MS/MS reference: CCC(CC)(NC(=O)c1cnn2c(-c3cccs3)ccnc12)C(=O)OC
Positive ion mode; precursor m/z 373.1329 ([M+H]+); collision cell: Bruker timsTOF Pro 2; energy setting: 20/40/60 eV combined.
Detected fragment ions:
S (>30%) | 228.023 [C11H6N3OS+]
M (5-30%) | 173.018	200.028 [C10H6N3S+]
W (<5%) | 146.007	227.040 [C11H7N4S+]	313.113 [C16H17N4OS+]	373.134 [C18H21N4O3S+]
